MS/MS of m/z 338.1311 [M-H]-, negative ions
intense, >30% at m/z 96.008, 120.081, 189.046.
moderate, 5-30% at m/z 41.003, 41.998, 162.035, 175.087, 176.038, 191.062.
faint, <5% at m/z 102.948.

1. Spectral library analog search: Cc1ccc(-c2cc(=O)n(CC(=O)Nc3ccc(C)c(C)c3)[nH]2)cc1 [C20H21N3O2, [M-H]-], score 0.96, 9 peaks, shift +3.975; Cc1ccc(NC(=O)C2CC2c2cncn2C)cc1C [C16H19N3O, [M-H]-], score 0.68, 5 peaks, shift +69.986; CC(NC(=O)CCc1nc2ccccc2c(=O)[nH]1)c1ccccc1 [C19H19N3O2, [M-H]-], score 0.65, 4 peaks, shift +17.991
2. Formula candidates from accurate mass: C13H26ClN3O3S (+0.1 ppm), C19H18FN3O2 (+0.2 ppm), C11H19F6N3O2 (+0.7 ppm), C14H18F5N3O (+4.0 ppm), C12H15F2N9O (+4.8 ppm); 26 CHNOPSFCl formulas within 5 ppm
3. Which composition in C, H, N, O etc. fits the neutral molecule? C19H18FN3O2
4. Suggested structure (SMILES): Cc1ccc(C)c(NC(=O)Cn2[nH]c(-c3ccc(F)cc3)cc2=O)c1
5. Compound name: N-(2,5-DIMETHYLPHENYL)-2-[3-(4-FLUOROPHENYL)-5-OXO-2,5-DIHYDRO-1H-PYRAZOL-1-YL]ACETAMIDE
6. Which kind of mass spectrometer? Orbitrap ID-X
7. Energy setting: 60% (normalized)
